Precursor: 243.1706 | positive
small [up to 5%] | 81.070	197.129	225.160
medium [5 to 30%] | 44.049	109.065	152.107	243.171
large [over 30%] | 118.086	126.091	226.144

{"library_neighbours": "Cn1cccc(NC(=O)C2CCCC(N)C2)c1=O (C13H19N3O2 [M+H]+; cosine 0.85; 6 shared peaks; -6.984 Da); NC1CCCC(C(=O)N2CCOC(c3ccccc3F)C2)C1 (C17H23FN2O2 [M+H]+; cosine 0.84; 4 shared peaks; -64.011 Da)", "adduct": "[M+H]+", "neutral_mass": "242.1630", "formula": "C12H22N2O3", "fragments": "226.144 C12H20NO3+, 126.091 C7H12NO+, 118.086 C5H12NO2+, 109.065 C7H9O+, 44.049 C2H6N+", "groups": "ester, amide, primary amine", "smiles": "CCOC(=O)C(C)NC(=O)C1CCCC1CN", "instrument": "Orbitrap ID-X", "collision_energy": "NCE 20"}
